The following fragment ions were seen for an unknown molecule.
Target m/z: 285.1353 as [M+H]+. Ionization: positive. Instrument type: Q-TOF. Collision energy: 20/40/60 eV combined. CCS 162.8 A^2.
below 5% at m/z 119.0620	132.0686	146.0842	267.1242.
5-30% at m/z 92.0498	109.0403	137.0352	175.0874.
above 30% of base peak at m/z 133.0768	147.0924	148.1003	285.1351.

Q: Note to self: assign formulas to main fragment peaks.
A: 267.1242 C15H15N4O+; 175.0874 C10H11N2O+; 148.1003 C9H12N2+; 147.0924 C9H11N2+; 137.0352 C6H5N2O2+; 133.0768 C8H9N2+; 109.0403 C5H5N2O+; 92.0498 C6H6N+
Q: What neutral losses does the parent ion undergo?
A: H2O (water) to 267.1242
Q: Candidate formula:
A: C15H16N4O2
Q: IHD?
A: 10
Q: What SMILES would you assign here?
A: c1cc(C(=O)N2CCN(C)c3ccccc32)nnc1OC
